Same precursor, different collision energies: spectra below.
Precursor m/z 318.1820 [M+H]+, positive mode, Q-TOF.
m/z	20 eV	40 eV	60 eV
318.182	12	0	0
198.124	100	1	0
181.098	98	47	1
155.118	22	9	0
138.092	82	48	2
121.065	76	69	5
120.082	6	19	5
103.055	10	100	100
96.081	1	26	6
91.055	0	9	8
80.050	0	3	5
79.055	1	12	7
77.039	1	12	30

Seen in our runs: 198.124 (C9H16N3O2+) tops the low-energy scan, 103.055 (C8H7+) tops the high-energy scan.
Q: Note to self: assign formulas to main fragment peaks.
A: 198.124 C9H16N3O2+, 181.098 C9H13N2O2+, 155.118 C8H15N2O+, 138.092 C8H12NO+, 121.065 C8H9O+, 120.082 C8H10N+, 103.055 C8H7+, 96.081 C6H10N+
Q: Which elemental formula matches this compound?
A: C17H23N3O3
Q: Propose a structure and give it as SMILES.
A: Cc1noc(C)c1C(C)CNC(=O)NC(CO)c1ccccc1
